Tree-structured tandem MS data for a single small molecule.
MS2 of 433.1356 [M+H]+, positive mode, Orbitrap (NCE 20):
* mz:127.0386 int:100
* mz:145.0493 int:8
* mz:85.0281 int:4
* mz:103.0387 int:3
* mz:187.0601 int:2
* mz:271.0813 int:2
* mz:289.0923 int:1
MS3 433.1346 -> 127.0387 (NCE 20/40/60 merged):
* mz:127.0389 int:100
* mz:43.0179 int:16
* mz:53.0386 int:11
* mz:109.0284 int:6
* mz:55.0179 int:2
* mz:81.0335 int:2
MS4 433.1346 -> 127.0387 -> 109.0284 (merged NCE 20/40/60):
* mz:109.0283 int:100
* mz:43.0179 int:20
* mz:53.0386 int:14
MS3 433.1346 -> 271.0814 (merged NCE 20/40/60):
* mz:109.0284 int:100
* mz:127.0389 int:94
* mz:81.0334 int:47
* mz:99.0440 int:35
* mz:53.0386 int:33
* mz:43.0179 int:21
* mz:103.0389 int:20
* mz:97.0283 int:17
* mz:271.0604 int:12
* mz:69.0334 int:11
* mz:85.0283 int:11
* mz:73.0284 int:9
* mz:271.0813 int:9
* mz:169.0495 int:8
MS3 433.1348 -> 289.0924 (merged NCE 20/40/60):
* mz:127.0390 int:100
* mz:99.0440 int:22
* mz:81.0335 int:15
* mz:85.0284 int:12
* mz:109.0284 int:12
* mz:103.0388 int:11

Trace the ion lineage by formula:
C18H25O12+ -(C12H18O9)-> C6H7O3+ -(H2O)-> C6H5O2+
C18H25O12+ -(C6H10O5)-> C12H15O7+
C18H25O12+ -(C6H8O4)-> C12H17O8+
Anyone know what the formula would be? C18H24O12. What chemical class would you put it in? Lipids and lipid-like molecules / Saccharolipids. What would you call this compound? Licoagroside B. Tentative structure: Cc1occc(=O)c1OC1OC(COC(=O)CC(C)(O)CC(=O)O)C(O)C(O)C1O. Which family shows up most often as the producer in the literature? Fabaceae.
